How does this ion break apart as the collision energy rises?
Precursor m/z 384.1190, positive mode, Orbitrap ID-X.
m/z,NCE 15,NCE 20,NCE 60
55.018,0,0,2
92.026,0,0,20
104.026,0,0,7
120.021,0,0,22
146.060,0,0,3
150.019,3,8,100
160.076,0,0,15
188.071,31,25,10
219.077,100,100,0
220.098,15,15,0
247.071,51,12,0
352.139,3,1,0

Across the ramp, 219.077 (C11H11N2O3+) is the base peak at the low end and 150.019 (C7H4NO3+) at the high end.
ADDUCT: [M+H]+
FRAGMENTS: 247.071 C12H11N2O4+; 220.098 C12H14NO3+; 219.077 C11H11N2O3+; 188.071 C11H10NO2+; 160.076 C10H10NO+; 150.019 C7H4NO3+; 120.021 C7H4O2+; 92.026 C6H4O+
FORMULA: C19H17N3O6
SMILES: O=C(O)c1ccccc1NC(=O)C1CCCN1C(=O)c1ccc([N+](=O)[O-])cc1
NAME: 2-[[1-(4-nitrobenzoyl)pyrrolidine-2-carbonyl]amino]benzoic acid
